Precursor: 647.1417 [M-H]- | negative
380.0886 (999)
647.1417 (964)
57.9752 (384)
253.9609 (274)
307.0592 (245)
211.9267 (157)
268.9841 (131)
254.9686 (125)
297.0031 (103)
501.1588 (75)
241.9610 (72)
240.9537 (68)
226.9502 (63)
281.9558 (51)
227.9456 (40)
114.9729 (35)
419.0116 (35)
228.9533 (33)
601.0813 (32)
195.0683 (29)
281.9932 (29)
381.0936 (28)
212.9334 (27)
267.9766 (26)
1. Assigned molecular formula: C29H34Cl2N6O3S2
2. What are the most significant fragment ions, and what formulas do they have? 227.9456 C7H3ClN3S2-
3. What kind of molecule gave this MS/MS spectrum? Diazinanes / Piperazines
4. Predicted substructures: carboxylic acid; amide; tertiary amine; pyridine; piperidine; piperazine; thiophene
5. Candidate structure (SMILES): O=C(O)C1CCN(c2ncc(C(=O)Nc3nc(-c4cc(Cl)cs4)c(N4CCN(C5CCCCC5)CC4)s3)cc2Cl)CC1
6. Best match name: Avatrombopag
7. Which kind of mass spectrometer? Orbitrap ID-X
8. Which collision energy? stepped or merged NCE 20/45/60
